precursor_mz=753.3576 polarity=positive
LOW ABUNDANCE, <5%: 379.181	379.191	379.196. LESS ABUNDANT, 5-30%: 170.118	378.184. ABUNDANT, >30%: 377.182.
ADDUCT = [2M+H]+
FORMULA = C18H24N4O5
FRAGMENTS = 377.182 C18H25N4O5+; 170.118 C9H16NO2+
GROUPS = ester; amide; tertiary amine; benzene ring; piperidine
SMILES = CCOC(=O)C1CCCN(CC(=O)Nc2cc(C(N)=O)cc(C(N)=O)c2)C1
INSTRUMENT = Bruker timsTOF Pro 2
COLLISION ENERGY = 40 eV
CCS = 266.1
